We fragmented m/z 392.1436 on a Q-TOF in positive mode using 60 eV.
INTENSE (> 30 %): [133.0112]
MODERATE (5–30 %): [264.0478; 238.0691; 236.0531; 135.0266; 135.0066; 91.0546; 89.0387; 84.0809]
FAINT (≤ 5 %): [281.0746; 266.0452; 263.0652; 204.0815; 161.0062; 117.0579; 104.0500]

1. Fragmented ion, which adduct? [M+H]+
2. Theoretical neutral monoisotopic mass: 391.1354
3. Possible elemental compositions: C18H24ClF2NO4 (+0.3 ppm), C22H21N3O2S (+2.2 ppm), C13H27ClFN3O5S (+4.9 ppm), C11H18F5N7O3 (-7.2 ppm), C20H20F3N3S (+8.5 ppm); 123 CHNOPSFCl formulas within 10 ppm
4. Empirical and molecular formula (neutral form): C22H21N3O2S
5. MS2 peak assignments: 264.0478 C16H10NOS+; 238.0691 C15H12NS+; 84.0809 C5H10N+
6. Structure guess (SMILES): O=C(NC1CCCCNC1=O)c1sc(-c2ccccc2)nc1-c1ccccc1
